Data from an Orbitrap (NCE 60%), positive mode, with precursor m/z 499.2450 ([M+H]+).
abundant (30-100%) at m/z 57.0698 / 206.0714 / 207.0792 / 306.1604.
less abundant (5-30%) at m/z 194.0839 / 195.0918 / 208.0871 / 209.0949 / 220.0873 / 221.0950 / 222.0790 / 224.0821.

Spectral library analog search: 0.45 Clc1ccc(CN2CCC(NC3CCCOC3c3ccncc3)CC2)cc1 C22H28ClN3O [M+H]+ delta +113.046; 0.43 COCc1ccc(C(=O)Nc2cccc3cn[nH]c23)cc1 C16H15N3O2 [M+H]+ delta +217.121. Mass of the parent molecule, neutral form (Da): 498.2379. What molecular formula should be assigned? C28H30N6O3. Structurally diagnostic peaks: 57.0698 = butyl cation. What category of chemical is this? Organoheterocyclic compounds > Benzodiazepines > 1,4-benzodiazepines. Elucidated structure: CNc1cccc(NC(=O)NC2N=C(c3ccccn3)c3ccccc3N(CC(=O)C(C)(C)C)C2=O)c1. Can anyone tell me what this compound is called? Sograzepide.
